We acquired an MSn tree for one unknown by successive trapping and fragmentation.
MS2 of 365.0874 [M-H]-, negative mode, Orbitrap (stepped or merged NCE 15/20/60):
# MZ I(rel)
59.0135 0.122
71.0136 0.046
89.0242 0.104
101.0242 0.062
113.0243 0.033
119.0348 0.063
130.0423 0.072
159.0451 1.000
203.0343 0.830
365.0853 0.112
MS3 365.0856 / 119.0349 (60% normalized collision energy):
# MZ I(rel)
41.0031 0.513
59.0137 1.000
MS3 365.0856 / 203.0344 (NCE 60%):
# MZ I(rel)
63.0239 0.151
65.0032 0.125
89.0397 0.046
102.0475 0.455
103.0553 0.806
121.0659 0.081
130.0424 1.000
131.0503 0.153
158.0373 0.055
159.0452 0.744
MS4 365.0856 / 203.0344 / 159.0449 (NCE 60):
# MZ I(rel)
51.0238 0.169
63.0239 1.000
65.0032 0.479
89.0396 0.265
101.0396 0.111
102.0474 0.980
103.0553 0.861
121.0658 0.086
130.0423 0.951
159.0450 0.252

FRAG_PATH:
C17H17O9-, minus C13H10O5 gives C4H7O4-
C17H17O9-, minus C6H10O5 gives C11H7O4-, minus CO2 gives C10H7O2-
Elemental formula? C17H18O9
Annotation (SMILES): O=C(O)C=Cc1ccc2occc2c1OC1OC(CO)C(O)C(O)C1O
